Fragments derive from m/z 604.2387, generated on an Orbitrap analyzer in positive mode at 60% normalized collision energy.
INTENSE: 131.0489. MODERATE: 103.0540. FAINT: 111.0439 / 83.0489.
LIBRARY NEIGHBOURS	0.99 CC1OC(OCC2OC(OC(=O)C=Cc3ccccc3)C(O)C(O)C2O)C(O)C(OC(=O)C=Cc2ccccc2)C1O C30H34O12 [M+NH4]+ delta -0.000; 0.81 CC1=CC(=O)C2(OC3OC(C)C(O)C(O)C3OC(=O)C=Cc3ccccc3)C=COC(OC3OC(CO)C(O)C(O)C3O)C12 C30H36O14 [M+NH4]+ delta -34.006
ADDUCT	[M+NH4]+
FORMULA	C30H34O12
FRAGMENTS	131.0489 C9H7O+, 103.0540 C8H7+
SMILES	CC1OC(OCC2OC(OC(=O)C=Cc3ccccc3)C(O)C(O)C2O)C(OC(=O)C=Cc2ccccc2)C(O)C1O
